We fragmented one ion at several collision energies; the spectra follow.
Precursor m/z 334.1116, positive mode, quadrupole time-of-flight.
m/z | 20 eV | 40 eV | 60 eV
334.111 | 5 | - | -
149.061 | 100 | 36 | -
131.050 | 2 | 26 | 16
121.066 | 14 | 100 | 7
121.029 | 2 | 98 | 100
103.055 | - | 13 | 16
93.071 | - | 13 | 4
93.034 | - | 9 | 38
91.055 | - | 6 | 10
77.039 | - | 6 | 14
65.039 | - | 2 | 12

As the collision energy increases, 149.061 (C9H9O2+) gives way to 121.029 (C7H5O2+) as the dominant ion.
{"adduct": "[M+H]+", "formula": "C17H19NO4S", "smiles": "CCOc1ccccc1C(=O)NCCS(=O)(=O)c1ccccc1"}
